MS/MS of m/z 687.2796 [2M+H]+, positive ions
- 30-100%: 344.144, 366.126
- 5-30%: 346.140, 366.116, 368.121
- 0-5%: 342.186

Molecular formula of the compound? C18H21N3O2S. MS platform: Bruker timsTOF Pro 2. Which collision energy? 20 eV. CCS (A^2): 242.3.
